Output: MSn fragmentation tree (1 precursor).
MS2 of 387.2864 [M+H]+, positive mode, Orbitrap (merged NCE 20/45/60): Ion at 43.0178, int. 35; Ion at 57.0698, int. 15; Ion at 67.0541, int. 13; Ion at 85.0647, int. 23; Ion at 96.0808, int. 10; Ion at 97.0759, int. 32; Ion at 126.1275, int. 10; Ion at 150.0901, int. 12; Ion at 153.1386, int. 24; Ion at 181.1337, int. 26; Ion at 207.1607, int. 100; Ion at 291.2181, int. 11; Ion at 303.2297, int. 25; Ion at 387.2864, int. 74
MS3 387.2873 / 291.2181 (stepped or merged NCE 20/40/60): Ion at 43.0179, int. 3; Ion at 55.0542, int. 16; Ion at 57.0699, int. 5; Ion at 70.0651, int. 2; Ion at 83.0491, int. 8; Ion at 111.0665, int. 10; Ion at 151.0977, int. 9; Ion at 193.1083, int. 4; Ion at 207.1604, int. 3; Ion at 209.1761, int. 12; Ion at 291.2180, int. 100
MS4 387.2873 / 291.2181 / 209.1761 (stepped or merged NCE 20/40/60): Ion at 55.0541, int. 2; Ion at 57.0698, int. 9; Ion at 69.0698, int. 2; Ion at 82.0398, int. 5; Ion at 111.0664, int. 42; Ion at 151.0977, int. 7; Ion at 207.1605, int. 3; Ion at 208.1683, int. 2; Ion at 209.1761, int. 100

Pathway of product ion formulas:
C21H35N6O+, minus C5H8N2 gives C16H27N4O+, minus C5H6O gives C11H21N4+
Proposed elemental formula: C21H34N6O. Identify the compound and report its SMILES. Cc1cc(C)n(Cc2nnc(N3CCC(C(C)(C)C)C3)n2CC2CCCO2)n1.
